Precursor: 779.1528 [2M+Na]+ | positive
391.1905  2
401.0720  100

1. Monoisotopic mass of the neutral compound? 378.0827
2. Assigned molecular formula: C18H13F3N2O4
3. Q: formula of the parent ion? C36H26F6N4NaO8+
4. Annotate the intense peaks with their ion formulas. 401.0720 C18H13F3N2NaO4+
5. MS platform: Bruker timsTOF Pro 2
6. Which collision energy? 20 eV
7. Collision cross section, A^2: 256.5
